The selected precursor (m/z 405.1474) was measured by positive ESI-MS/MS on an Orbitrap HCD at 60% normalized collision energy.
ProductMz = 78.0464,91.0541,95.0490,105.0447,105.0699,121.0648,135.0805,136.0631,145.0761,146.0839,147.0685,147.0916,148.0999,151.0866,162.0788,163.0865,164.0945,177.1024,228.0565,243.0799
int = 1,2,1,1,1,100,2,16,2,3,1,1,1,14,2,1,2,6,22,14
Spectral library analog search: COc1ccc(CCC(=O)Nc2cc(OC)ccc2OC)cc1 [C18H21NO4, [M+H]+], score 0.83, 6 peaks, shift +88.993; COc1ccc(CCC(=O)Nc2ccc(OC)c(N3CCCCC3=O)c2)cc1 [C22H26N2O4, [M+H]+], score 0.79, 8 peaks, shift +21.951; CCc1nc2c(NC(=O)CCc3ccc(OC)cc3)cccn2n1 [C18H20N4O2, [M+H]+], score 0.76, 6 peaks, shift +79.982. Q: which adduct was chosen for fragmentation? [M+H]+. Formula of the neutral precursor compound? C20H24N2O5S. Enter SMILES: C(Cc1ccc(OC)cc1)C(=O)Nc1cc(N2CCCS2(=O)=O)ccc1OC.
